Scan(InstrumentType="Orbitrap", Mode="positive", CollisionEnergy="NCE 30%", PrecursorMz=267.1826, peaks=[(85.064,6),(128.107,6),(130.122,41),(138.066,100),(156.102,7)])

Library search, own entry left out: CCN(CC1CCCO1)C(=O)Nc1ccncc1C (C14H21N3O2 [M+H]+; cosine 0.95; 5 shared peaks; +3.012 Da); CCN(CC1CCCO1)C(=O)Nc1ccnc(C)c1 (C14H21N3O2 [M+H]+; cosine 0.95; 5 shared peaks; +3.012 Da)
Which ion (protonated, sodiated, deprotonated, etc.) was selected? [M+H]+
Candidate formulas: C10H23FN4O3 (-0.4 ppm), C11H27N2O3P (-2.3 ppm), C12H27ClN2O2 (-2.9 ppm), C13H22N4O2 (+3.9 ppm)
Deduce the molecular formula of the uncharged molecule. C13H22N4O2
What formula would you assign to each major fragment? 156.102 C8H14NO2+, 138.066 C6H8N3O+, 130.122 C7H16NO+, 128.107 C7H14NO+, 85.064 C5H9O+
2D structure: CCN(CC1CCCO1)C(=O)Nc1cc(C)nn1C
